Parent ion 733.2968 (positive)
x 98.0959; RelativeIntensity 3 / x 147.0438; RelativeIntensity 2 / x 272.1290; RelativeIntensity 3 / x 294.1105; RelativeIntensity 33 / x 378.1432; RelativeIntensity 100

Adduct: [2M+Na]+
Formula: C19H21N3O4
Smiles: Cc1nc(C2(NC(=O)C3Cc4ccccc4C(=O)O3)CCCCC2)no1
Instrument: Bruker timsTOF Pro 2
Collision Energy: 60 eV
Ccs: 258.7
